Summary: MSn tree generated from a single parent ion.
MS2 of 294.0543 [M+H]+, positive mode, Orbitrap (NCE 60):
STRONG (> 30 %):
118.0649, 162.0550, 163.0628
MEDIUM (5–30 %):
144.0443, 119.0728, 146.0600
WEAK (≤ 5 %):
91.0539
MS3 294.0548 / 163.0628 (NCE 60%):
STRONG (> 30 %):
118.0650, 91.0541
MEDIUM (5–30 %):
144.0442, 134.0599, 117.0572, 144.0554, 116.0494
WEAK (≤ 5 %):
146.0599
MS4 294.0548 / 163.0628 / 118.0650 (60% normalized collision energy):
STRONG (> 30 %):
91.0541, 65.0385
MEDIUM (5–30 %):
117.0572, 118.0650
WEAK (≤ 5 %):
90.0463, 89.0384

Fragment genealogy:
C12H12N3O4S+, minus C3H3N2O2S gives C9H9NO2+, minus CHO2 gives C8H8N+
1. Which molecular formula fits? C12H11N3O4S
2. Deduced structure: O=C(O)c1ccc2c(c1)CCN2S(=O)(=O)c1cnc[nH]1
3. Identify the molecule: 1-(1H-imidazole-4-sulfonyl)-2,3-dihydro-1H-indole-5-carboxylic acid
